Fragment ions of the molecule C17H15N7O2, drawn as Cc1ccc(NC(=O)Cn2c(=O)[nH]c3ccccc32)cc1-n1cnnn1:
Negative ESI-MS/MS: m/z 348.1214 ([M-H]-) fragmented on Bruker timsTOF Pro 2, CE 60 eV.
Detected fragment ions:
104.0380	7
104.0503	6
117.0453	100
119.0615	5
129.0458	7
131.0484	32
132.0327	29
133.0404	46
145.0406	56
146.0720	32
158.0357	5
172.0515	28
